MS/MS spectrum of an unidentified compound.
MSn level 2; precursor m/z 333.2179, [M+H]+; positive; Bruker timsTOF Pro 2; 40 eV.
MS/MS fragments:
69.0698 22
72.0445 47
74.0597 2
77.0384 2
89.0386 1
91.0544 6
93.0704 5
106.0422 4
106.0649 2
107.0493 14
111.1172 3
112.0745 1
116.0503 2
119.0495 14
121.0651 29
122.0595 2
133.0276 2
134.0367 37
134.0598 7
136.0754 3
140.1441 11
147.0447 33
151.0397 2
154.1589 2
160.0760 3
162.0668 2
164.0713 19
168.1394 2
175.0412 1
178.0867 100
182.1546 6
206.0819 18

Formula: C19H28N2O3. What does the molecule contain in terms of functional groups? amide, benzene ring, long alkyl chain. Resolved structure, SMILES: CN(C(=O)COc1ccc(CC(N)=O)cc1)C1CCCCCCC1.
